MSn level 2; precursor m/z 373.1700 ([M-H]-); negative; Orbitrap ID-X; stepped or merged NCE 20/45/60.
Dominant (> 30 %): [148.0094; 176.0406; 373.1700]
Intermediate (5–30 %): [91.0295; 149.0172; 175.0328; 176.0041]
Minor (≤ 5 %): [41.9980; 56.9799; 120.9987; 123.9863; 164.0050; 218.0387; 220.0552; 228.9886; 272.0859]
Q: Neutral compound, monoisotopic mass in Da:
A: 374.1776
Q: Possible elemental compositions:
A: C19H26N4O2S (-1.0 ppm), C16H24F2N4O4 (+1.9 ppm), C15H29ClF2N2O4 (-3.0 ppm); 40 CHNOPSFCl formulas within 5 ppm
Q: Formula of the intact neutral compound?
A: C19H26N4O2S
Q: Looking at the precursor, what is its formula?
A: C19H25N4O2S-
Q: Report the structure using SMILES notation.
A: CC(NC(=O)c1ccc(-c2ccn[nH]2)s1)C1(N2CCOCC2)CCCC1
